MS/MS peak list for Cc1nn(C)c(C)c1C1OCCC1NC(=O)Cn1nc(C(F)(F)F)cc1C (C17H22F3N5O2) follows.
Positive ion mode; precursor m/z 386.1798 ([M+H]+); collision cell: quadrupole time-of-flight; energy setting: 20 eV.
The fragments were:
'276.096','100'; '386.181','58'; '111.092','41'; '178.135','8'; '368.170','6'; '258.086','5'; '179.119','2'
